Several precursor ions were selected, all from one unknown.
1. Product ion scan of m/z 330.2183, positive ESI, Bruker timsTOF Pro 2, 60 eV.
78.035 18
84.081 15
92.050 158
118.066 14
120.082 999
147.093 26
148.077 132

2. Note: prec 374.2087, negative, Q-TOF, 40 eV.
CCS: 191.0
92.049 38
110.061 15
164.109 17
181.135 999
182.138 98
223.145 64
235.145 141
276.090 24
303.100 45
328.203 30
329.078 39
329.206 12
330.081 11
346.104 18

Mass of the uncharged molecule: 329.2110 from 330.2183 as [M+H]+; 329.2105 from 374.2087 as [M+HCOO]-.
FORMULA	C19H27N3O2
FRAGMENTS	from the [M+H]+ precursor, 148.077 C9H10NO+, 120.082 C8H10N+, 92.050 C6H6N+
SMILES	O=C(CCCc1ccccn1)NC1(C(=O)NCC2CC2)CCCC1
